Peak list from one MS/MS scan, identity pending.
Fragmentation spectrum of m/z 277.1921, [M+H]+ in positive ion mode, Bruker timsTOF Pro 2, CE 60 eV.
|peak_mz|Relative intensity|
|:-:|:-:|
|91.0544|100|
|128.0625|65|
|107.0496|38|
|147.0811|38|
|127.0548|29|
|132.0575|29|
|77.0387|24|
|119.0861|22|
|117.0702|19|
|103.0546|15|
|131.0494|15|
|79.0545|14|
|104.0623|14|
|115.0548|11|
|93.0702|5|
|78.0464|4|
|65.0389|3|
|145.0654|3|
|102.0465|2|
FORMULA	C16H24N2O2
GROUPS	alcohol; secondary amine; tertiary amine; benzene ring; piperazine
NAME	2-{4-[2-(2,3-dihydro-1-benzofuran-5-yl)ethyl]piperazin-2-yl}ethan-1-ol
SMILES	N1(CCc2ccc3c(c2)CCO3)CCNC(CCO)C1
